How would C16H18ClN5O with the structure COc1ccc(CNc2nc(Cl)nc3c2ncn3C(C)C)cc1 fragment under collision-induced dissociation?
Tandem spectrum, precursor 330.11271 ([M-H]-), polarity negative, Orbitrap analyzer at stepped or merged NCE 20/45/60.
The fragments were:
strong (>30%): 194.02360 [C7H5ClN5-] 330.11260 [C16H17ClN5O-]
medium (5-30%): 209.04631 257.02340 [C12H6ClN4O-] 272.03462 [C12H7ClN5O-]
weak (<5%): 117.02071 [C5HN4-] 131.02340 [C5HN5-] 158.04675 [C7H4N5-] 167.00028 [C5H2ClN5-] 236.05829 [C12H6N5O-] 288.06509 [C13H11ClN5O-]
